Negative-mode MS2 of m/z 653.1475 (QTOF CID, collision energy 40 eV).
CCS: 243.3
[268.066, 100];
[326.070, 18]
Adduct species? [2M-H]-. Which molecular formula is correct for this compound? C14H17NO6S. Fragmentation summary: 326.070 C14H16NO6S-, 268.066 C12H14NO4S-. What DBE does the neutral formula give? 7. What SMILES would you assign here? O=C(O)COc1ccc(S(=O)(=O)N2CCC23CCOC3)cc1. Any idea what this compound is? 2-(4-{6-oxa-1-azaspiro[3.4]octane-1-sulfonyl}phenoxy)acetic acid.
